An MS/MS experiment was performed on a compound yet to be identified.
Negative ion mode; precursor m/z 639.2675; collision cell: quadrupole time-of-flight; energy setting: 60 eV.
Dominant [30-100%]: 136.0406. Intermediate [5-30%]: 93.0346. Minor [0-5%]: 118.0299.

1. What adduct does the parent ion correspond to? [2M-H]-
2. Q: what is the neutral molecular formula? C16H20N2O5
3. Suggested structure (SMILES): CC1CCCN(C(=O)COc2ccc(C(N)=O)cc2)C1C(=O)O
